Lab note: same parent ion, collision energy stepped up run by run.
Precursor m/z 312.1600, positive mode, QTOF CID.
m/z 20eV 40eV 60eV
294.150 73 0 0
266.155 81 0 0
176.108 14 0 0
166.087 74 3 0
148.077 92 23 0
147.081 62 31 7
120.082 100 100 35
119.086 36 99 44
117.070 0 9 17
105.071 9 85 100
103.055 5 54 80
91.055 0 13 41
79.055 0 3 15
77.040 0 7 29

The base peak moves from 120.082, C8H10N+, at the lowest energy to 105.071, C8H9+, at the highest.
Q: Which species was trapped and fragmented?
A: [M+H]+
Q: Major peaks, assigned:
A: 294.150 C19H20NO2+, 266.155 C18H20NO+, 176.108 C11H14NO+, 166.087 C9H12NO2+, 148.077 C9H10NO+, 147.081 C10H11O+, 120.082 C8H10N+, 119.086 C9H11+
Q: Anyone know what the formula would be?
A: C19H21NO3
Q: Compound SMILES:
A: Cc1ccccc1CCC(=O)NCC(C(=O)O)c1ccccc1
